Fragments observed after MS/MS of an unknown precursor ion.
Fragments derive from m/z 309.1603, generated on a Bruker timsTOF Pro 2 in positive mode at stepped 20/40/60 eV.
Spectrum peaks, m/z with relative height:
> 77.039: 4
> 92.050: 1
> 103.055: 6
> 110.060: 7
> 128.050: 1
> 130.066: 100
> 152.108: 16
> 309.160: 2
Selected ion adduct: [M+H]+. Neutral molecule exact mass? 308.1525. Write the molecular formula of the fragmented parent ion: C19H21N2O2+. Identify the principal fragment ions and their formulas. 152.108 C9H14NO+; 130.066 C9H8N+; 110.060 C6H8NO+; 103.055 C8H7+; 77.039 C6H5+. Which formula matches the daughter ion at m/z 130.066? C9H8N+. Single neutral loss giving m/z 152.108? C10H7NO. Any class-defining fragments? 130.066 = indolylmethyl (quinolinium); 77.039 = phenyl. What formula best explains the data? C19H20N2O2. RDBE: 11. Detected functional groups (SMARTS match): amide; benzene ring; indole. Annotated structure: CCCOc1ccccc1NC(=O)Cc1c[nH]c2ccccc12.
